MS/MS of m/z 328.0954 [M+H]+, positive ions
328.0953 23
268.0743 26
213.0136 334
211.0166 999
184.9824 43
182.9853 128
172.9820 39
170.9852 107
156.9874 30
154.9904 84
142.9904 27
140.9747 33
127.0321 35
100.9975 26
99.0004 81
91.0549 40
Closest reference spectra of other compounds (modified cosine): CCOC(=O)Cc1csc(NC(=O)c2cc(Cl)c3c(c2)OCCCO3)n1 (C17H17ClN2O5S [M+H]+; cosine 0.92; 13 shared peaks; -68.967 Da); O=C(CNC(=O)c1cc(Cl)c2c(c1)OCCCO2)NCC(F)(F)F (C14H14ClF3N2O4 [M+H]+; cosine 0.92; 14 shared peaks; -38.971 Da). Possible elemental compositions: C11H19FNO7P (-0.6 ppm), C15H18ClNO5 (+2.4 ppm), C17H9N7O (+3.9 ppm), C6H17ClF3N7OS (+7.7 ppm), C16H13N3O5 (+8.0 ppm); 65 CHNOPSFCl formulas within 10 ppm. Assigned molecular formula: C15H18ClNO5. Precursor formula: C15H19ClNO5+. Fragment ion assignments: 211.0166 C10H8ClO3+; 182.9853 C8H4ClO3+; 170.9852 C7H4ClO3+; 154.9904 C7H4ClO2+; 99.0004 C5H4Cl+. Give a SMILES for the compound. COC(=O)C(C)(C)NC(=O)c1cc(Cl)c2c(c1)OCCCO2. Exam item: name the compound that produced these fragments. methyl 2-[(9-chloro-3,4-dihydro-2H-1,5-benzodioxepin-7-yl)formamido]-2-methylpropanoate. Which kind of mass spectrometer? Bruker timsTOF Pro 2. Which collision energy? 20/40/60 eV combined. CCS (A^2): 176.7.
